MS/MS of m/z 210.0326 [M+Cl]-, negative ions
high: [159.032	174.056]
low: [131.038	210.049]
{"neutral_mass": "175.0633", "formula": "C10H9NO2", "class": "Isoquinolones and derivatives", "smiles": "COc1c[nH]c(=O)c2ccccc12", "name": "4-methoxy-2h-isoquinolin-1-one", "instrument": "Orbitrap ID-X", "collision_energy": "stepped or merged NCE 15/20/60"}
